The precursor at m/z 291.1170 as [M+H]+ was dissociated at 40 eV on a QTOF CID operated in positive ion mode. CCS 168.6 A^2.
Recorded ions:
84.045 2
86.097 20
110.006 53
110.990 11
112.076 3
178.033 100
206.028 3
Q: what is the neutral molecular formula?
C15H18N2O2S
Which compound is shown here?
N-cyclopropyl-N-ethyl-2-[5-methyl-2-(thiophen-3-yl)-1,3-oxazol-4-yl]acetamide
Structure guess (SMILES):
CCN(C(=O)Cc1nc(-c2ccsc2)oc1C)C1CC1
